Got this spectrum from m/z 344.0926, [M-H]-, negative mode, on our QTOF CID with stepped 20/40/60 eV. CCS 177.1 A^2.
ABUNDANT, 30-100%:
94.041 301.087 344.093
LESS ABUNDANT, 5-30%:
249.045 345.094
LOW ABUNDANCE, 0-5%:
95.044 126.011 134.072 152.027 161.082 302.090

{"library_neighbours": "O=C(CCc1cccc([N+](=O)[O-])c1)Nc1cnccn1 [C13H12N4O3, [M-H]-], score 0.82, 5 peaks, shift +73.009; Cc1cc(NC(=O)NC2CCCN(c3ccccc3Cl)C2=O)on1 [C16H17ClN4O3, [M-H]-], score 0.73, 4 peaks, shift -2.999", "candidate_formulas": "C12H25FNO3PS2 (+0.4 ppm), C16H16ClN5O2 (+1.8 ppm), C9H18F2N5O5P (-4.3 ppm); 79 CHNOPSFCl formulas within 10 ppm", "formula": "C16H16ClN5O2", "fragments": "301.087 C15H14ClN4O-, 249.045 C12H10ClN2O2-, 94.041 C4H4N3-", "rdbe": "11", "smiles": "O=C(Nc1ccncn1)NC1CCCN(c2ccccc2Cl)C1=O"}
